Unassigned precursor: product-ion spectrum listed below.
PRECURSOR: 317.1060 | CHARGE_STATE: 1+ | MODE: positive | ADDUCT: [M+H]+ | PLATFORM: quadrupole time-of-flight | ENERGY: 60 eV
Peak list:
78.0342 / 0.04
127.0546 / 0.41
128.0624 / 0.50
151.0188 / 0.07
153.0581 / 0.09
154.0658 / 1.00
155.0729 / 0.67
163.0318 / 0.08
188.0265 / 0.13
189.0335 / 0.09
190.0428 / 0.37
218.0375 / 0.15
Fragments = 190.0428 C11H9ClN+, 155.0729 C11H9N+, 154.0658 C11H8N+
Formula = C17H17ClN2O2
Rdbe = 10
Smiles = CC1CN(C(=O)c2cncc(-c3ccc(Cl)cc3)c2)CCO1
Name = (2R)-4-[5-(4-chlorophenyl)pyridine-3-carbonyl]-2-methylmorpholine
